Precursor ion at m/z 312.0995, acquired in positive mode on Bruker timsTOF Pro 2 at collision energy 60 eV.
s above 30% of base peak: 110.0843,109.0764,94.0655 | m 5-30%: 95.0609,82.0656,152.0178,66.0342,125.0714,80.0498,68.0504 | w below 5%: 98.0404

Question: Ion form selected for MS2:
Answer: [M+H]+
Question: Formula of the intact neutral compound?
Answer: C11H16F3N3O2S
Question: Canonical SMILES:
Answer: Cc1nn(C)c(C)c1S(=O)(=O)N1CCCC1C(F)(F)F
